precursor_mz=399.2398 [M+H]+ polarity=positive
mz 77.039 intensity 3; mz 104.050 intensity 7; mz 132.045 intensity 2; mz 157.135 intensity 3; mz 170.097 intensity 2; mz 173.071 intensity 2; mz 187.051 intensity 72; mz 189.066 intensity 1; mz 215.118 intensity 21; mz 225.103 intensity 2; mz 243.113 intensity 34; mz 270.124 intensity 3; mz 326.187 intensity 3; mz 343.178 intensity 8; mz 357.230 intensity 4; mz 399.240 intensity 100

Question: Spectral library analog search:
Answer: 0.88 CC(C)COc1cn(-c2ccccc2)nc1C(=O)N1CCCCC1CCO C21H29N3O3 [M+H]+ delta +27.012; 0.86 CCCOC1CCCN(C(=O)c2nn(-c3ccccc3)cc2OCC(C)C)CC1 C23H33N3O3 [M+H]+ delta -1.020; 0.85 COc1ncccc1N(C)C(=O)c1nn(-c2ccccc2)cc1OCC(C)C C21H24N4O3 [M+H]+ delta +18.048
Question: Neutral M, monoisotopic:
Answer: 398.2318
Question: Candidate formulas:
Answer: C15H36ClN6O2P (-0.2 ppm), C22H30N4O3 (+1.8 ppm), C18H35FO8 (+2.3 ppm), C12H34N10OS2 (-8.3 ppm); 60 CHNOPSFCl formulas within 10 ppm
Question: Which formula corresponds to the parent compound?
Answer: C22H30N4O3
Question: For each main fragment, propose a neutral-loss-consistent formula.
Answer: 243.113 C14H15N2O2+; 215.118 C13H15N2O+; 187.051 C10H7N2O2+
Question: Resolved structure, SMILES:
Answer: CC(=O)N(C)C1CCN(C(=O)c2nn(-c3ccccc3)cc2OCC(C)C)CC1
Question: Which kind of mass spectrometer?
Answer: Bruker timsTOF Pro 2
Question: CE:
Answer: 20/40/60 eV combined
Question: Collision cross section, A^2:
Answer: 205.5
